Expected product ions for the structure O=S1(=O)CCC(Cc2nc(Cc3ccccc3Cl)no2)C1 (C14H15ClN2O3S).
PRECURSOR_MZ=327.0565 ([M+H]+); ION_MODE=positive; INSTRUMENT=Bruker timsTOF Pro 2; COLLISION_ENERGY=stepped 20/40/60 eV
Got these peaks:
strong (>30%): 125.016 [C7H6Cl+]
medium (5-30%): 327.057 [C14H16ClN2O3S+] 167.037 [C8H8ClN2+] 161.027 133.032 [C5H9O2S+] 132.068 [C8H8N2+] 89.039 [C7H5+]
weak (<5%): 131.061 [C8H7N2+] 99.000
